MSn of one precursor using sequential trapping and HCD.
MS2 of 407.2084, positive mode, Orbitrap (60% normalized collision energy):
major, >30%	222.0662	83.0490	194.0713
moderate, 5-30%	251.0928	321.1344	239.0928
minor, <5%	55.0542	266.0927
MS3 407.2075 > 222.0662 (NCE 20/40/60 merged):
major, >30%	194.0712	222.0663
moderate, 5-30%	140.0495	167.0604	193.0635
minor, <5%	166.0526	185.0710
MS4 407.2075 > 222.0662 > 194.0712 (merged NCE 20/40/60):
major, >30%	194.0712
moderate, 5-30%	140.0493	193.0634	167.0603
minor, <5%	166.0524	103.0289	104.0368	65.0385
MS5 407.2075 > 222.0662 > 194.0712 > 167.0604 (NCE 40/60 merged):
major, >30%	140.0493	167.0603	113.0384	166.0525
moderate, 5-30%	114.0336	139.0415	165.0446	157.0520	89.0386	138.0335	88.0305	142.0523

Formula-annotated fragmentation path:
C23H27N4O3+ -(C10H19NO2)-> C13H8N3O+ -(CO)-> C12H8N3+ -(CHN)-> C11H7N2+
{"adduct": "[M+H]+", "formula": "C23H26N4O3", "smiles": "CC(C)n1c(-c2cccc(C(=O)N3CCC4(CC3)OCCO4)c2)nc2cccnc21"}
